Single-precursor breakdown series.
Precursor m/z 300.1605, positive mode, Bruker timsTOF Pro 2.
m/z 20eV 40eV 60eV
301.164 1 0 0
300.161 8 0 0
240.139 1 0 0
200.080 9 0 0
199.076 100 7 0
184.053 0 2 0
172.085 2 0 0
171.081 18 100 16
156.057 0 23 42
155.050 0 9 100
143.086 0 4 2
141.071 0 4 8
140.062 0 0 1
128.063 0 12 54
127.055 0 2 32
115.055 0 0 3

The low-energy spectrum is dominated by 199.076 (C13H11O2+), the high-energy spectrum by 155.050 (C11H7O+).
adduct: [M+H]+
fragments: 199.076 C13H11O2+, 171.081 C12H11O+, 156.057 C11H8O+, 155.050 C11H7O+, 128.063 C10H8+, 127.055 C10H7+
formula: C18H21NO3
smiles: c12ccccc1ccc(C(NC1CCCOC1)C(=O)OC)c2
name: methyl 2-(naphthalen-2-yl)-2-[(oxan-3-yl)amino]acetate
